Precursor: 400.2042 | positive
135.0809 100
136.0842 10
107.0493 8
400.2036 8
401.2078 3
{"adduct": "[M+H]+", "candidate_formulas": "C21H31ClFNO3 (-1.8 ppm), C22H26FN3O3 (+2.8 ppm), C18H25N9S (+3.9 ppm), C18H32ClF2NO4 (-4.7 ppm), C18H29N3O7 (-9.1 ppm); 79 CHNOPSFCl formulas within 10 ppm", "formula": "C22H26FN3O3", "precursor_ion": "C22H27FN3O3+", "fragments": "135.0809 C9H11O+, 107.0493 C7H7O+", "rdbe": "11", "groups": "amide, tertiary amine, benzene ring, piperazine, aryl fluoride", "smiles": "CCOc1ccc(CN2CCN(C(=O)CNC(=O)c3ccccc3F)CC2)cc1", "instrument": "Bruker timsTOF Pro 2", "collision_energy": "20 eV", "ccs": "194.3"}
